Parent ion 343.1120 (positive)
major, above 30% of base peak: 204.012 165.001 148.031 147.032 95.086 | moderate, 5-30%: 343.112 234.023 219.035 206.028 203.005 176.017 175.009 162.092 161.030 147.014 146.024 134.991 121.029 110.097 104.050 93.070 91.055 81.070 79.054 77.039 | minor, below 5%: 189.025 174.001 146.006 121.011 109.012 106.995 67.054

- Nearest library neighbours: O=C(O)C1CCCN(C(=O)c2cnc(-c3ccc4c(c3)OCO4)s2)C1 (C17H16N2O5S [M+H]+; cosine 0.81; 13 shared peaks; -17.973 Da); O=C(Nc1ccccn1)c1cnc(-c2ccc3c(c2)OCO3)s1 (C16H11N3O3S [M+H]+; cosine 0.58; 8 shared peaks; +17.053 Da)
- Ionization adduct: [M+H]+
- State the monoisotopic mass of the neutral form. 342.1038
- So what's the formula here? C18H18N2O3S
- Which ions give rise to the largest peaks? 204.012 C10H6NO2S+, 176.017 C9H6NOS+, 175.009 C9H5NOS+, 95.086 C7H11+, 93.070 C7H9+
- Elucidated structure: O=C(c1cnc(-c2ccc3c(c2)OCO3)s1)N1CC2CCCC2C1
- Instrument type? Bruker timsTOF Pro 2
- Which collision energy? 60 eV
- Collision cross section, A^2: 184.5
